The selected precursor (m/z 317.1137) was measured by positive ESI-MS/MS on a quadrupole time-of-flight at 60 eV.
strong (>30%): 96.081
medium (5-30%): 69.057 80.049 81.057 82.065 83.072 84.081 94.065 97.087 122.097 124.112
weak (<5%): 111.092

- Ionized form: [M+H]+
- Possible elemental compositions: C14H18F2N2O2S (+2.3 ppm), C16H25ClS2 (-6.9 ppm), C8H19Cl2FN8 (-9.3 ppm); 58 CHNOPSFCl formulas within 10 ppm
- Which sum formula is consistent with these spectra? C14H18F2N2O2S
- MS2 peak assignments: 124.112 C8H14N+, 96.081 C6H10N+, 94.065 C6H8N+, 84.081 C5H10N+, 82.065 C5H8N+
- Which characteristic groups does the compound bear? tertiary amine; sulfonamide; benzene ring; piperidine; pyrrolidine; aryl fluoride
- Suggested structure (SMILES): O=S(=O)(NC1CCN2CCCCC12)c1ccc(F)cc1F
